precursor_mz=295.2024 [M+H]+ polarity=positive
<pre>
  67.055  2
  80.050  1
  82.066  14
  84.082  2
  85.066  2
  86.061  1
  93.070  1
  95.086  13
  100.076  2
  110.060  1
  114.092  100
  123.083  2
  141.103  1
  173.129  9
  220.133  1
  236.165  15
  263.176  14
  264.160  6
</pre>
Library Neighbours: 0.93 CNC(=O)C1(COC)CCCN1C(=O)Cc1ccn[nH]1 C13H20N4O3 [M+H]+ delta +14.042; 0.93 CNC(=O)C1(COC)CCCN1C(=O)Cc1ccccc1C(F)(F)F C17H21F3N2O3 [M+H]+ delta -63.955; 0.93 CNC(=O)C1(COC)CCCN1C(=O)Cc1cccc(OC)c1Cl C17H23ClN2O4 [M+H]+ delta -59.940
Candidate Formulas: C13H27FN2O4 (-1.2 ppm), C16H26N2O3 (+2.7 ppm), C13H30N2O3S (-8.8 ppm), C11H24F2N6O (-9.7 ppm); 14 CHNOPSFCl formulas within 10 ppm
Formula: C16H26N2O3
Fragments: 263.176 C15H23N2O2+, 236.165 C14H22NO2+, 114.092 C6H12NO+, 95.086 C7H11+, 82.066 C5H8N+
Neutral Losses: CH4O (methanol) to 263.176
Groups: amide; methoxy; pyrrolidine
Name: 1-[2-(cyclohex-1-en-1-yl)acetyl]-2-(methoxymethyl)-N-methylpyrrolidine-2-carboxamide
Smiles: C(OC)C1(C(=O)NC)CCCN1C(=O)CC1=CCCCC1
Instrument: Bruker timsTOF Pro 2
Collision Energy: 20/40/60 eV combined
Ccs: 169.6
